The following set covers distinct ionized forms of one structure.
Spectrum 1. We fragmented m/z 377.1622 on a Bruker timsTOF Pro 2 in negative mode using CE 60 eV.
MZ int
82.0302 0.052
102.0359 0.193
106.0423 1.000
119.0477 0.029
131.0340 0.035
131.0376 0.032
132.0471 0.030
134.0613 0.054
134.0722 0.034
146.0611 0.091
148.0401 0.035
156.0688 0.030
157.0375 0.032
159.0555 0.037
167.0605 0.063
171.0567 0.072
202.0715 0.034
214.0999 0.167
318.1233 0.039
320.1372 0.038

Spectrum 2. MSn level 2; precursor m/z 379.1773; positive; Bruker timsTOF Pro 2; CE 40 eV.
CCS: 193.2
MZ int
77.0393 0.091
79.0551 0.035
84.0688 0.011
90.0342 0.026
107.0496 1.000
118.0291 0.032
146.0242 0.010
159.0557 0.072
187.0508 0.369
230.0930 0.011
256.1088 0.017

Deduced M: 378.1695 from 377.1622 as [M-H]-; 378.1700 from 379.1773 as [M+H]+.
Molecular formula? C21H22N4O3
Peak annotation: from the [M+H]+ precursor, 187.0508 C10H7N2O2+, 159.0557 C9H7N2O+, 107.0496 C7H7O+, 79.0551 C6H7+, 77.0393 C6H5+
Q: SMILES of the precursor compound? Cc1nnc(-c2cccc(C(=O)N3CCN(Cc4cccc(O)c4)CC3)c2)o1
Name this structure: 3-({4-[3-(5-methyl-1,3,4-oxadiazol-2-yl)benzoyl]piperazin-1-yl}methyl)phenol
